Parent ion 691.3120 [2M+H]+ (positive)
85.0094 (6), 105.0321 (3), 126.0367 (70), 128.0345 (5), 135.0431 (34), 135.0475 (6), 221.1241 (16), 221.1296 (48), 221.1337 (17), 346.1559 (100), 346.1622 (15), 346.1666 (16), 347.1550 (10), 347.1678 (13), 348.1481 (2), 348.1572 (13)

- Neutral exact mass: 345.1511
- Elemental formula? C18H23N3O2S
- Structure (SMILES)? COc1ccccc1C(=O)N1CCN(Cc2sc(C)nc2C)CC1
- Identified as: 1-[(2,4-dimethyl-1,3-thiazol-5-yl)methyl]-4-(2-methoxybenzoyl)piperazine
- MS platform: Bruker timsTOF Pro 2
- CE: stepped 20/40/60 eV
- CCS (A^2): 270.3
